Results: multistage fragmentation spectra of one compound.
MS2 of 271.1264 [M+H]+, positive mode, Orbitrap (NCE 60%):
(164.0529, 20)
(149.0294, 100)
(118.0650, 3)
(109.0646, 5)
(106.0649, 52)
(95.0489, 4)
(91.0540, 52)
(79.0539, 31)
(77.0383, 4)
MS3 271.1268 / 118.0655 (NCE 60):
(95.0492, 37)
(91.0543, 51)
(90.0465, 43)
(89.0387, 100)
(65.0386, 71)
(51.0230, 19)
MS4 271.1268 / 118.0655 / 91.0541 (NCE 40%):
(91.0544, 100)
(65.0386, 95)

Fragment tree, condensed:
C16H19N2S+, minus C8H11NS gives C8H8N+, minus CHN gives C7H7+
- Assigned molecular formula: C16H18N2S
- SMILES: CSC(=Nc1ccc(C)cc1)Nc1ccc(C)cc1
